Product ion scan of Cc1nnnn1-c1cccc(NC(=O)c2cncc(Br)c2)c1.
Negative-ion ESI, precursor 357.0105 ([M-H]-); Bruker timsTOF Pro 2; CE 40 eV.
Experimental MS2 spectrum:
mz: [78.9193,104.0378,129.0451,144.0554,145.0644,155.9448,157.0406,158.0363,172.0521,223.0644,313.9913]
int: [100,9,3,3,8,5,3,22,92,2,3]
Ion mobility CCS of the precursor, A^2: 175.2
